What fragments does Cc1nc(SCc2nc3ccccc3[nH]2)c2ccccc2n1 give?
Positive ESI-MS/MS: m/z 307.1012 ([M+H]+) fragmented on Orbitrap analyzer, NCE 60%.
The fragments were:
strong (>30%): 131.060 [C8H7N2+]
medium (5-30%): 273.113 177.048 [C9H9N2S+] 104.049
